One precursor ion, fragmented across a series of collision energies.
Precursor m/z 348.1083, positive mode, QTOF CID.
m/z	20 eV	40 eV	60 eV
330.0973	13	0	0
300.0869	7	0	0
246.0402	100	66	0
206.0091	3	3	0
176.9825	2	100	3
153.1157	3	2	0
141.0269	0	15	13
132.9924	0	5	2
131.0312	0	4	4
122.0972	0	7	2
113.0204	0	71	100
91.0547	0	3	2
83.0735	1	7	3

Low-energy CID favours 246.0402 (C10H10F2NO2S+), whereas high-energy CID favours 113.0204 (C6H3F2+).
Adduct: [M+H]+
Fragments: 330.0973 C15H18F2NO3S+, 246.0402 C10H10F2NO2S+, 176.9825 C6H3F2O2S+, 113.0204 C6H3F2+
Formula: C15H19F2NO4S
Smiles: N1(S(=O)(=O)c2cc(F)cc(F)c2)CCCC1C1COCCC1O
